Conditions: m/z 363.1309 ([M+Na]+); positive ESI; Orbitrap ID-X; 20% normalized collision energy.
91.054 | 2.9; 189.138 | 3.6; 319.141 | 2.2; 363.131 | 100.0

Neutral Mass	340.1423
Candidate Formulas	C14H21ClN6O2 (+0.7 ppm), C19H20N2O4 (-1.8 ppm), C14H20F4N2O3 (+2.0 ppm), C13H26Cl2N4O2 (-4.7 ppm); 30 CHNOPSFCl formulas within 5 ppm
Formula	C19H20N2O4
Smiles	c1ccccc1COC(=O)NC(C)C(=O)NCC(=O)c1ccccc1
